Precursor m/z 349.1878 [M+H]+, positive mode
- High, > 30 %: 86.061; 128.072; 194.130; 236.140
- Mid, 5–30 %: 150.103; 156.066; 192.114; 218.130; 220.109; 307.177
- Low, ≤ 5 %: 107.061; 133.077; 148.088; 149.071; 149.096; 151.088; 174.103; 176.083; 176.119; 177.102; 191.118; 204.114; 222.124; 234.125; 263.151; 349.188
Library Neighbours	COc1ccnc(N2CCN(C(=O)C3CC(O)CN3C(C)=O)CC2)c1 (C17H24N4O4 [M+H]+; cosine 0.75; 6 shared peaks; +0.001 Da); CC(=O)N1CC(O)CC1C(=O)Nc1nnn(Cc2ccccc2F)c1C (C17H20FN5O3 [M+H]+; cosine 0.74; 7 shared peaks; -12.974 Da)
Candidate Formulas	C17H24N4O4 (+2.2 ppm), C20H23F3N2 (-2.3 ppm), C15H21FN8O (-4.9 ppm), C8H23F3N10S (+7.3 ppm), C14H25F5N2O2 (-8.9 ppm); 39 CHNOPSFCl formulas within 10 ppm
Formula	C17H24N4O4
Fragments	307.177 C15H23N4O3+, 236.140 C12H18N3O2+, 220.109 C11H14N3O2+, 194.130 C10H16N3O+, 192.114 C10H14N3O+, 150.103 C8H12N3+, 128.072 C6H10NO2+, 86.061 C4H8NO+
Groups	amide; pyridine; morpholine
Smiles	CC(=O)N1CCOCC1C(=O)Nc1ccc(N2CCOCC2)nc1C
Name	4-acetyl-N-[2-methyl-6-(morpholin-4-yl)pyridin-3-yl]morpholine-3-carboxamide
Instrument	Bruker timsTOF Pro 2
Collision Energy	40 eV
Ccs	188.6
